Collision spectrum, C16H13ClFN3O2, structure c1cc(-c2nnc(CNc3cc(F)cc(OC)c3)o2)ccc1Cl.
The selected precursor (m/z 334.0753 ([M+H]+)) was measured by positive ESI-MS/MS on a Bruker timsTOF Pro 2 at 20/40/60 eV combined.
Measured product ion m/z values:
{"peaks": [[154.067, 100, "C8H9FNO+"], [181.017, 32, "C8H6ClN2O+"], [126.048, 13], [138.996, 11], [111.000, 10, "C6H4Cl+"], [139.043, 7], [111.048, 6, "C6H6FN+"], [96.037, 3, "C6H5F+"], [138.011, 3], [138.036, 3, "C7H5FNO+"], [95.030, 3, "C6H4F+"], [110.017, 2]]}
CCS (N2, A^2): 181.7
